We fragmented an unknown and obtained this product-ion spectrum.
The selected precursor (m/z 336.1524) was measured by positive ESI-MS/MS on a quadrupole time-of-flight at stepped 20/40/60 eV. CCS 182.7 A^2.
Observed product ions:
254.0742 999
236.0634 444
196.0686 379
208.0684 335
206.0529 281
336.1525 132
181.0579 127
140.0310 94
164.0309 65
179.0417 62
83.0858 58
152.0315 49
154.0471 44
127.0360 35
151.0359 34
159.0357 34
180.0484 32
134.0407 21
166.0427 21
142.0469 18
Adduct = [M+H]+
Precursor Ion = C17H20F2N3O2+
Formula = C17H19F2N3O2
Rdbe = 9
Groups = amide; benzene ring; pyrazole; aryl fluoride
Name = 2-(cyclohexyloxy)-N-[5-(2,6-difluorophenyl)-1H-pyrazol-3-yl]acetamide
Smiles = O=C(COC1CCCCC1)Nc1cc(-c2c(F)cccc2F)[nH]n1
